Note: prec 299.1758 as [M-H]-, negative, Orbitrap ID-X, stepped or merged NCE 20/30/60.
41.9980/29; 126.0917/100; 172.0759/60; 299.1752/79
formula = C18H24N2O2
fragments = 172.0759 C11H10NO-, 126.0917 C7H12NO-, 41.9980 CNO-
smiles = Cc1ccc(N2CC(NC(=O)C3CCCCC3)CC2=O)cc1
